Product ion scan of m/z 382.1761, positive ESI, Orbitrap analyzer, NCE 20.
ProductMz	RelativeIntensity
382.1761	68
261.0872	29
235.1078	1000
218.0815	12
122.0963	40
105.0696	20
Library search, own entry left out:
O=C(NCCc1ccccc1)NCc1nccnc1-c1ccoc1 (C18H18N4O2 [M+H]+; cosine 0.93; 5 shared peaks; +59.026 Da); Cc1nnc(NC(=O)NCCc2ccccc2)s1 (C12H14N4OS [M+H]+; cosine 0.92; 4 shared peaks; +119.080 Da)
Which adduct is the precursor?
[M+H]+
What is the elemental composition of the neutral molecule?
C21H23N3O4
Please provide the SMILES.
O=C(NCCc1ccccc1)NCC1CC(=O)N(c2ccc3c(c2)OCO3)C1
